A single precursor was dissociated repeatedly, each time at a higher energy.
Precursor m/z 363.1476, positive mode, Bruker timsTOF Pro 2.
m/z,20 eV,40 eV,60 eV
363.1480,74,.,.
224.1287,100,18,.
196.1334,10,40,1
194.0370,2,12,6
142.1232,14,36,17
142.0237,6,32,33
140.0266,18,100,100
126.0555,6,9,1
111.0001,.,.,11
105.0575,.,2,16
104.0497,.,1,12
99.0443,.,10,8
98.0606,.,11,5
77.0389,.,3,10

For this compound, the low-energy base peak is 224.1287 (C12H18NO3+) and the high-energy base peak is 140.0266 (C7H7ClN+).
{"adduct": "[M+H]+", "formula": "C19H23ClN2O3", "name": "1-(4-chlorophenyl)-4-(octahydro-2H-1,4-benzoxazine-4-carbonyl)pyrrolidin-2-one", "smiles": "O=C1CC(C(=O)N2CCOC3CCCCC32)CN1c1ccc(Cl)cc1"}
